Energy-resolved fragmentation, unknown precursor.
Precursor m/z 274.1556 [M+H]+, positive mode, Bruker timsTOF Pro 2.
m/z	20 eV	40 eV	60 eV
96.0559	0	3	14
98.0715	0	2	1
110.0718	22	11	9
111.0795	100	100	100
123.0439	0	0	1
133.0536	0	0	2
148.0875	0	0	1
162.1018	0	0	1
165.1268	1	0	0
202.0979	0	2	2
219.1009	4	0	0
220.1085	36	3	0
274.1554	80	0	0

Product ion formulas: 220.1085 C11H14N3O2+; 111.0795 C7H11O+; 110.0718 C5H8N3+; 96.0559 C4H6N3+. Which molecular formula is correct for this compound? C15H19N3O2. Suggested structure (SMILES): Cc1nnc(COc2ccc(OCC3CC3)cc2)n1C.
